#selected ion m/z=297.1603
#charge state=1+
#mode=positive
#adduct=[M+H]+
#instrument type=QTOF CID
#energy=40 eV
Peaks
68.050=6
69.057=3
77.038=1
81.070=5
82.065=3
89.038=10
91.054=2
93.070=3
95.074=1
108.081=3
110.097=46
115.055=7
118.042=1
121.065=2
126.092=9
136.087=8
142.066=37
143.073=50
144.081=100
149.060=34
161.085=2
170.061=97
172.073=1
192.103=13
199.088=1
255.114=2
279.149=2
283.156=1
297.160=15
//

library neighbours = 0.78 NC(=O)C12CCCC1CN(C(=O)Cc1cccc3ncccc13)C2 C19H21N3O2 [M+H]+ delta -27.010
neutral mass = 296.1525
formula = C18H20N2O2
fragments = 170.061 C11H8NO+, 144.081 C10H10N+, 143.073 C10H9N+, 142.066 C10H8N+, 110.097 C7H12N+
rdbe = 10
groups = amide, alcohol, benzene ring, pyridine, pyrrolidine
smiles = O=C(Cc1cnc2ccccc2c1)N1CCC(O)(C2CC2)C1
